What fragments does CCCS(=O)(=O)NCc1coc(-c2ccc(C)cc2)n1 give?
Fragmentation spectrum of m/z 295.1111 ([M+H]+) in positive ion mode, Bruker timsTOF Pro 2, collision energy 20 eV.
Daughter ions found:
m_z = [117.0707, 144.0815, 172.0763, 295.1120]
int = [28, 24, 100, 26]
label = ["", "C10H10N+", "C11H10NO+", "C14H19N2O3S+"]
Collision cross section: 167.6
